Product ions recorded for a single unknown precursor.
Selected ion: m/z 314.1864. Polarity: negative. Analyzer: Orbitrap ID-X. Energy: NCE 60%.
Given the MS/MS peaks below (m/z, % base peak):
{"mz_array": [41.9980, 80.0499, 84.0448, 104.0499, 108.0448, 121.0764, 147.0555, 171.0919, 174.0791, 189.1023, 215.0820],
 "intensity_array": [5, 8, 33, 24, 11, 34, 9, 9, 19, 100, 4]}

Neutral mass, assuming [M-H]-: 314.1864 + 1.0073 = 315.1937 Da.
How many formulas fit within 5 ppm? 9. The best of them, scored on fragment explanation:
C13H26ClN7 -0.5 ppm, 76%
C11H22FN9O +1.7 ppm, 95%
C8H23F2N9O2 -1.9 ppm, 57%
C18H25N3O2 -3.2 ppm, 100%
C9H27FN7O2P -3.5 ppm, 66%
Consensus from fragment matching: C18H25N3O2 (-3.2 ppm error, RDBE 8).
Top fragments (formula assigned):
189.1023 C11H13N2O-, loss of C7H11NO
174.0791 C10H10N2O-, loss of C8H14NO
121.0764 C7H9N2-, loss of C11H15NO2
104.0499 C7H6N-, loss of C11H18N2O2
84.0448 C4H6NO-, loss of C14H18N2O
Our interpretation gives N-(5-{[(cyclohexylamino)carbonyl]amino}-2-methylphenyl)cyclopropanecarboxamide (C18H25N3O2): Cc1ccc(NC(=O)NC2CCCCC2)cc1NC(=O)C1CC1
